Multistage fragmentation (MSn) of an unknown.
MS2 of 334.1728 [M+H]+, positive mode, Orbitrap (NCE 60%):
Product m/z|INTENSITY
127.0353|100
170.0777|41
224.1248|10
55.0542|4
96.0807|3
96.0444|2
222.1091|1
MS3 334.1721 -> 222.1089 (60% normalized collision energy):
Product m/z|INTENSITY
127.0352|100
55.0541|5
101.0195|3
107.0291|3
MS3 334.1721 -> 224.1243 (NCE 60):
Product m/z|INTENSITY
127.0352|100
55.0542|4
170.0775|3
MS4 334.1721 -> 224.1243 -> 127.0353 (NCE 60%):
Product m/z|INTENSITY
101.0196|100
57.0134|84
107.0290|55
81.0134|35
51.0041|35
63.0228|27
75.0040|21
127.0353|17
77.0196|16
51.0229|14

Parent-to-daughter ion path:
C18H22F2N3O+ -(C5H8N2O)-> C13H14F2N+
C18H22F2N3O+ -(C5H6N2O)-> C13H16F2N+ -(C6H11N)-> C7H5F2+
FORMULA: C18H21F2N3O
SMILES: Fc1cc(F)cc(CN2CCCC(COc3ncc(C)cn3)C2)c1
